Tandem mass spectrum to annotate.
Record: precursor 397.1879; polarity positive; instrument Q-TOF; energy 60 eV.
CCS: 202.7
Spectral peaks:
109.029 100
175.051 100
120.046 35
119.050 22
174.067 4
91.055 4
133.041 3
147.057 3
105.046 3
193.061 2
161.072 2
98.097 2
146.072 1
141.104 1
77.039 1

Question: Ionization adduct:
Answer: [M+H]+
Question: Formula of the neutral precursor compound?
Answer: C21H24N4O4
Question: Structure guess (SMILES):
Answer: C1N(C(=O)c2ccc(C)o2)CCC1(C)CNC(=O)c1cc(-c2ccc(C)o2)n[nH]1
